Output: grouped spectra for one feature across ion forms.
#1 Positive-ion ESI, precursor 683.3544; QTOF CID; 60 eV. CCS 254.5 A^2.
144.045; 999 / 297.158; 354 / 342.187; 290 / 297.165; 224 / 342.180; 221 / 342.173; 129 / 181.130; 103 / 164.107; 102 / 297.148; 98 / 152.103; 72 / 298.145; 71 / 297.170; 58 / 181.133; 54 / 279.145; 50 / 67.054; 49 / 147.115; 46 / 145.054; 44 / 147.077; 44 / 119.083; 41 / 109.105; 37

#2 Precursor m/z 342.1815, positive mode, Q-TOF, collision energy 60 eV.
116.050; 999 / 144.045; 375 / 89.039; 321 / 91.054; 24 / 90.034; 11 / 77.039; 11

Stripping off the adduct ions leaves 341.1736 from 683.3544 as [2M+H]+; 341.1742 from 342.1815 as [M+H]+.
Q: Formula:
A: C19H23N3O3
Q: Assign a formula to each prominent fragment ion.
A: from the [2M+H]+ precursor, 342.180 C19H24N3O3+; 298.145 C18H20NO3+; 181.133 C10H17N2O+; 164.107 C10H14NO+; 144.045 C9H6NO+
Q: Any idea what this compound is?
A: (2R,5S)-5-[1-(4-cyano-2-methylbenzoyl)piperidin-4-yl]oxolane-2-carboxamide
Q: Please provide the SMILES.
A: Cc1cc(C#N)ccc1C(=O)N1CCC(C2CCC(C(N)=O)O2)CC1
